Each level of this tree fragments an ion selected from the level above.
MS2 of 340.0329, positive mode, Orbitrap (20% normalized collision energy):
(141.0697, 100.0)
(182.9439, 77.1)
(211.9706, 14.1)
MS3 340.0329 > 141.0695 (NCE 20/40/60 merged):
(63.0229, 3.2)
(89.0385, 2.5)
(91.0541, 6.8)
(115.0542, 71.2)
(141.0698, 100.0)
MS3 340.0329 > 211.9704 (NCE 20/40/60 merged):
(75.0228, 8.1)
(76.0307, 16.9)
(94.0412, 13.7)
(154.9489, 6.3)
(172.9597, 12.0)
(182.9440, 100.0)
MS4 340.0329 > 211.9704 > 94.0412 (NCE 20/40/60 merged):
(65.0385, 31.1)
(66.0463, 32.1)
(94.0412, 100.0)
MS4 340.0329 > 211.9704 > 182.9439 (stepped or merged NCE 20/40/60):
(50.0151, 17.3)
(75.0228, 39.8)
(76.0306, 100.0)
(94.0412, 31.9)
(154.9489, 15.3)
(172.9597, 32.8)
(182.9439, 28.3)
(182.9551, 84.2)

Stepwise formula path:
C18H15BrNO+ -(C7H6BrNO)-> C11H9+
C18H15BrNO+ -(C10H8)-> C8H7BrNO+ -(CH3N)-> C7H4BrO+
{"adduct": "[M+H]+", "formula": "C18H14BrNO", "smiles": "O=C(NCc1cccc2ccccc12)c1ccccc1Br"}
